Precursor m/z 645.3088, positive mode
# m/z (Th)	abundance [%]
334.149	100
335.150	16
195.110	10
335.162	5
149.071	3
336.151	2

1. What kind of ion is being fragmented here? [2M+Na]+
2. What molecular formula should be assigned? C13H21N5O4
3. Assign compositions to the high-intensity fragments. 334.149 C13H21N5NaO4+, 149.071 C8H9N2O+
4. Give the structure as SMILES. CNC(=O)C1(COC)CCCN1C(=O)Cn1ncn(C)c1=O
5. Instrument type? Bruker timsTOF Pro 2
6. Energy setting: 60 eV
7. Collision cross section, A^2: 240.9
